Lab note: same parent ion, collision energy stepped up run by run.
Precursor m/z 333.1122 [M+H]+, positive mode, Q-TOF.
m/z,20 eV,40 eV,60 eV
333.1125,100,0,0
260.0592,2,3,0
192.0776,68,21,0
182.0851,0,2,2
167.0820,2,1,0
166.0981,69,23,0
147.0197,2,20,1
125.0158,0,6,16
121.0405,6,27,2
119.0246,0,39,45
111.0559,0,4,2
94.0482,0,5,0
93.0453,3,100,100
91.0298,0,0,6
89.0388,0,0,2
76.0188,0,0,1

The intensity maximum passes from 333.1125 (C16H18ClN4O2+) at low energy to 93.0453 (C5H5N2+) at high energy.
Fragments	192.0776 C9H10N3O2+; 166.0981 C8H12N3O+; 147.0197 C7H3N2O2+; 125.0158 C7H6Cl+; 121.0405 C6H5N2O+; 119.0246 C6H3N2O+; 93.0453 C5H5N2+
Formula	C16H17ClN4O2
Smiles	CN(C)C(=O)c1cc(NC(=O)NCc2cccc(Cl)c2)ccn1
Name	4-({[(3-chlorophenyl)methyl]carbamoyl}amino)-N,N-dimethylpyridine-2-carboxamide
